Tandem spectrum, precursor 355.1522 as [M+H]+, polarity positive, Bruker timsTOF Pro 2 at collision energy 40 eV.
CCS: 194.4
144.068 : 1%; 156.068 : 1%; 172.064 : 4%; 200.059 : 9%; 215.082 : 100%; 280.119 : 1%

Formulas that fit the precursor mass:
C15H31O3PS2 (-0.8 ppm), C22H23FOS (-1.2 ppm), C17H18N6O3 (+2.5 ppm), C14H19F5N4O (-8.4 ppm); 71 CHNOPSFCl formulas within 10 ppm
State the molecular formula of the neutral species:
C17H18N6O3
Which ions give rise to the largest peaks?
215.082 C12H11N2O2+
Total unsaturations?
12
Elucidated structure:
COc1ccc(C)cc1-n1ccc(C(=O)NCC(=O)Nc2cn[nH]c2)n1
Putative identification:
2-{[1-(2-methoxy-5-methylphenyl)-1H-pyrazol-3-yl]formamido}-N-(1H-pyrazol-4-yl)acetamide
